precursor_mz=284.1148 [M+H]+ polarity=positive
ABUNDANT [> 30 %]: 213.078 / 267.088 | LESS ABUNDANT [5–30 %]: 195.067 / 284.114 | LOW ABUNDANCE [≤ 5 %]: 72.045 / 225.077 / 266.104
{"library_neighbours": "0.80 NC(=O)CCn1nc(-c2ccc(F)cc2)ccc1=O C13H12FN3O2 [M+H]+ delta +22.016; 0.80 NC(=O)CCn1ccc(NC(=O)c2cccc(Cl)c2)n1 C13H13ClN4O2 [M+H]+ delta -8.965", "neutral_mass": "283.1069", "candidate_formulas": "C14H13N5O2 (+2.1 ppm), C10H18FNO7 (+2.8 ppm), C12H18N3O3P (-3.7 ppm), C9H13F4N5O (+6.7 ppm); 21 CHNOPSFCl formulas within 10 ppm", "formula": "C14H13N5O2", "precursor_ion": "C14H14N5O2+", "fragments": "267.088 C14H11N4O2+; 225.077 C12H9N4O+; 213.078 C11H9N4O+; 195.067 C11H7N4+; 72.045 C3H6NO+", "smiles": "O=C(N)CCn1ccc(NC(=O)c2ccc(C#N)cc2)n1", "instrument": "Bruker timsTOF Pro 2", "collision_energy": "20 eV", "ccs": "171.2"}
